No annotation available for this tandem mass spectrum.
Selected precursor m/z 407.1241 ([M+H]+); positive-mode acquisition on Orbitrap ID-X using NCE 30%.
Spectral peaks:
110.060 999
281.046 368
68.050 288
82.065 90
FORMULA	C20H20F2N2O3S
NAME	[(2,5-difluorophenyl)(3-methanesulfonylphenyl)methyl][(3,5-dimethyl-1,2-oxazol-4-yl)methyl]amine
SMILES	Cc1noc(C)c1CNC(c1cccc(S(C)(=O)=O)c1)c1cc(F)ccc1F
